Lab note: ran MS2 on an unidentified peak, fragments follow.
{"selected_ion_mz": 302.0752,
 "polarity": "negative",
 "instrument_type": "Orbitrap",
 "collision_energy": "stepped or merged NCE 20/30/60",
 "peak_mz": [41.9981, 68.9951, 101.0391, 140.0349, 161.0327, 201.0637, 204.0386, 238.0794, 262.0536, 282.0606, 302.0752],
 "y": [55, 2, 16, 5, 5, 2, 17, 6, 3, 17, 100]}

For [M-H]- the neutral molecule weighs 302.0752 + 1.0073 = 303.0825.
formula_candidates=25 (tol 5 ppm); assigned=C12H12F3N3O3; error=-2.0 ppm; rdbe=7
Main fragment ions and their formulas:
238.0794 C11H10F2N3O-, loss of CHFO2
204.0386 C7H5F3N3O-, loss of C5H6O2
161.0327 C6H4F3N2-, loss of C6H7NO3
140.0349 C6H6NO3-, loss of C6H5F3N2
41.9981 CNO-, loss of C11H11F3N2O2; cyanate
Note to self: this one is Cc1cc(C(F)(F)F)nc(C(=O)NCC2(C(=O)O)CC2)n1, C12H12F3N3O3.
